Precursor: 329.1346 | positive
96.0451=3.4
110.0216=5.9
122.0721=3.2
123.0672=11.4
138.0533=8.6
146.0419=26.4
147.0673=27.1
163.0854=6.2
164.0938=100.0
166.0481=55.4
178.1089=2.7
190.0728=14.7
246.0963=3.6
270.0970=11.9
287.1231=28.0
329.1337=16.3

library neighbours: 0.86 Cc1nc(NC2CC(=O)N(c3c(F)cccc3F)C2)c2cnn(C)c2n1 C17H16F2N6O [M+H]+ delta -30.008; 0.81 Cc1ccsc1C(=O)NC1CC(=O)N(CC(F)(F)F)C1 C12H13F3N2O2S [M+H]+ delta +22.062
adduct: [M+H]+
neutral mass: 328.1259
formula: C13H15F3N6O
fragments: 287.1231 C11H14F3N6+; 270.0970 C11H11F3N5+; 166.0481 C6H7F3NO+; 146.0419 C6H6F2NO+; 138.0533 C5H7F3N+
groups: lactam; pyrazole; pyrimidine; trifluoromethyl
smiles: Cc1nc(NC2CC(=O)N(CC(F)(F)F)C2)c2cnn(C)c2n1
instrument: Bruker timsTOF Pro 2
collision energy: 40 eV
